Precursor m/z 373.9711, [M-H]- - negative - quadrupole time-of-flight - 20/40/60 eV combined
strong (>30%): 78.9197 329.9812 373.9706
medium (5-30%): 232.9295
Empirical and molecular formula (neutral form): C13H14BrNO5S. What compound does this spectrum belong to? 1-(4-bromo-3-methanesulfonylbenzoyl)pyrrolidine-3-carboxylic acid. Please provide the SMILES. CS(=O)(=O)c1cc(C(=O)N2CCC(C(=O)O)C2)ccc1Br.
